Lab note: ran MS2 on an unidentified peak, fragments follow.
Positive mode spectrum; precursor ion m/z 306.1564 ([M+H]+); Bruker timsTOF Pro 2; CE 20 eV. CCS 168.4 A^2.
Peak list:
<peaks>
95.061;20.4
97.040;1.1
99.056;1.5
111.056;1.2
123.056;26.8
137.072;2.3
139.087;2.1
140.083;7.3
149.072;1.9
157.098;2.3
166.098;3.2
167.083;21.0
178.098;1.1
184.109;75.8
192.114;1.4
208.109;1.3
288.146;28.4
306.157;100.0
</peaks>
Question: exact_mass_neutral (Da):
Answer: 305.1488
Question: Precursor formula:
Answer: C14H20N5O3+
Question: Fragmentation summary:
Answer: 288.146 C14H18N5O2+, 184.109 C8H14N3O2+, 167.083 C8H11N2O2+, 166.098 C8H12N3O+, 140.083 C6H10N3O+, 123.056 C6H7N2O+, 95.061 C5H7N2+
Question: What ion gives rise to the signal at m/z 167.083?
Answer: C8H11N2O2+
Question: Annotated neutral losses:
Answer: H2O (water) to 288.146
Question: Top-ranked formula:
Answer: C14H19N5O3
Question: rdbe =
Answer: 8
Question: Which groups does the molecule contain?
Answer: amide, pyrazole
Question: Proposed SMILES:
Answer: C(C(=O)NC1COCC1Oc1cnn(C)c1)c1cc(C)[nH]n1
Question: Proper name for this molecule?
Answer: 2-(5-methyl-1H-pyrazol-3-yl)-N-[(3S,4S)-4-[(1-methyl-1H-pyrazol-4-yl)oxy]oxolan-3-yl]acetamide
